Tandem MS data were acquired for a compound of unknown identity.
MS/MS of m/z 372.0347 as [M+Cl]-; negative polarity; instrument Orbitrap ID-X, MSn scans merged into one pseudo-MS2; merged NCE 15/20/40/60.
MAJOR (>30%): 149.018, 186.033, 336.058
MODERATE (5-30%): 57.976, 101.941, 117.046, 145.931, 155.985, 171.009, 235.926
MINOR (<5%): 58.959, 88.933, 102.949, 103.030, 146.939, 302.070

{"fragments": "336.058 C15H15ClN3O2S-; 186.033 C8H9ClNO2-; 149.018 C7H5N2S-", "neutral_losses": "ClH (hydrogen chloride) to 336.058", "formula": "C15H16ClN3O2S", "groups": "methoxy, aniline nitrogen, benzene ring, pyridine, aryl chloride", "name": "1-(4-chloro-2,5-dimethoxyphenyl)-3-(pyridin-3-ylmethyl)thiourea", "smiles": "COc1cc(NC(=S)NCc2cccnc2)c(OC)cc1Cl"}
